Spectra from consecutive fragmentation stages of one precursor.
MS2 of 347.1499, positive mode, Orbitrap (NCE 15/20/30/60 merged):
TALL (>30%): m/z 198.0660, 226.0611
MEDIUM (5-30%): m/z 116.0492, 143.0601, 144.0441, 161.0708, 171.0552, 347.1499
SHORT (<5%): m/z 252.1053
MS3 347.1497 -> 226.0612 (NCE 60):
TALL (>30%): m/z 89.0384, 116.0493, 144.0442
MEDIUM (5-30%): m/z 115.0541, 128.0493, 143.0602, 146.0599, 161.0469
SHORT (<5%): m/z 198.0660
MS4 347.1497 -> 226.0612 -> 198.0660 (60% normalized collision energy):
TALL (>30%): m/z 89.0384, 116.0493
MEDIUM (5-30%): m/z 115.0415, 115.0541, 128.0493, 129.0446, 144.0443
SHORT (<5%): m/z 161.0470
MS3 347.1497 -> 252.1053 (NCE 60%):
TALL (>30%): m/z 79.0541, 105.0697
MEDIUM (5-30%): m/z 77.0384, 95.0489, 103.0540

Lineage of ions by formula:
C20H19N4O2+ -(C8H11N)-> C12H8N3O2+ -(CO)-> C11H8N3O+
adduct: [M+H]+
formula: C20H18N4O2
smiles: O=C(Cn1c(-c2nnco2)cc2ccccc21)NCCc1ccccc1
